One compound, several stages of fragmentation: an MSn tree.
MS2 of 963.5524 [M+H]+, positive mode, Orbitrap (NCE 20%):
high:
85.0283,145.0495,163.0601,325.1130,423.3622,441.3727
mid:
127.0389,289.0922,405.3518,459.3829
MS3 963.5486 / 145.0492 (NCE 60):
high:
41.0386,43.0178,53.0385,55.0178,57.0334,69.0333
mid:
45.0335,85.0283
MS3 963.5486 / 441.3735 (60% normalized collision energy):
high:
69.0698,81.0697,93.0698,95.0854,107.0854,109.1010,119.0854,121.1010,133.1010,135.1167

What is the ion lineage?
C48H83O19+, minus C42H74O15 gives C6H9O4+
C48H83O19+, minus C18H34O17 gives C30H49O2+
Q: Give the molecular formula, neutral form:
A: C48H82O19
Q: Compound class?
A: Lipids and lipid-like molecules / Steroids and steroid derivatives
Q: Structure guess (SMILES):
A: CC(CCC(OC1OC(COC2OC(CO)C(O)C(O)C2O)C(O)C(O)C1OC1OC(CO)C(O)C(O)C1O)C(C)(C)O)C1CCC2(C)C3CC=C4C(CCC(O)C4(C)C)C3(C)C(O)CC12C
Q: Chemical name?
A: Mogroside III A1
